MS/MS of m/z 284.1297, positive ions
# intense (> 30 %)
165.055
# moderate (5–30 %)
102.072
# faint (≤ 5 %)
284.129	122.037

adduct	[M+H]+
formula	C14H18FNO4
smiles	c1ccc(OC)c(OC)c1C(=O)N1CC(F)CC1CO
instrument	Bruker timsTOF Pro 2
collision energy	20 eV
ccs	160.9
